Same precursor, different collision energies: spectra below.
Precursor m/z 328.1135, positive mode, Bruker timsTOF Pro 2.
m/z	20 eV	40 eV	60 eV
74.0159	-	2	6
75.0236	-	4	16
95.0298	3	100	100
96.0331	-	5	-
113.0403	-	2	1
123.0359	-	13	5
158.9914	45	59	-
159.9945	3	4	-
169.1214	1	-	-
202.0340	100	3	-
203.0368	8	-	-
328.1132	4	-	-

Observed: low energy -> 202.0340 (C8H9FNO2S+) base peak; high energy -> 95.0298 (C6H4F+) base peak.
- Which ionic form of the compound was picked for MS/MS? [M+H]+
- Identify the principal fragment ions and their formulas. 202.0340 C8H9FNO2S+; 158.9914 C6H4FO2S+; 95.0298 C6H4F+
- What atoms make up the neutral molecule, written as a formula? C14H18FN3O3S
- Inferred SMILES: c1cc(F)ccc1S(=O)(=O)N(C)Cc1noc(C(C)(C)C)n1
